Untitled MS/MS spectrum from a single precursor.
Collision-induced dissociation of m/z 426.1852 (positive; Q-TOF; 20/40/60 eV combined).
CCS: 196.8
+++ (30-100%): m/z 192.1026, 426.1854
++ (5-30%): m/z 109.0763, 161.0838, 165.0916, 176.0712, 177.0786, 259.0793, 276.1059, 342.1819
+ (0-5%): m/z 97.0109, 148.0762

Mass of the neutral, [M+H]+ basis: 426.1852 - 1.0073 = 425.1779 Da
Taking C23H27N3O3S from the 135 candidates at 10 ppm (+1.4 ppm error, RDBE 12).
Assign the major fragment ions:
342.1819 C19H24N3O3+, loss of C4H4S
276.1059 C15H18NO2S+, loss of C8H10N2O
259.0793 C15H15O2S+, loss of C8H13N3O
192.1026 C11H14NO2+, loss of C12H14N2OS
177.0786 C10H11NO2+, loss of C13H17N2OS
176.0712 C10H10NO2+, loss of C13H18N2OS
165.0916 C10H13O2+, loss of C13H15N3OS
161.0838 C10H11NO+, loss of C13H17N2O2S
109.0763 C6H9N2+, loss of C17H19NO3S
Hence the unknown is COc1cc2c(cc1OC)C(c1cccs1)N(C(=O)CCc1cn(C)nc1C)CC2, corresponding to C23H27N3O3S.
